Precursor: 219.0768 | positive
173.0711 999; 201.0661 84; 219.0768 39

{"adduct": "[M+H]+", "neutral_mass": "218.0691", "candidate_formulas": "C11H10N2O3 (+1.7 ppm), C6H13F3N2OS (-2.5 ppm), C9H12F2N2S (+2.7 ppm), C8H11FN2O4 (-3.5 ppm), C8H14ClF3O (+4.6 ppm)", "formula": "C11H10N2O3", "neutral_losses": "H2O (water) to 201.0661; CH2O2 (formic acid (or H2O + CO)) to 173.0711", "smiles": "c1ccc2c(C)nn(CC(=O)O)c(=O)c2c1", "instrument": "Orbitrap ID-X", "collision_energy": "NCE 20%"}
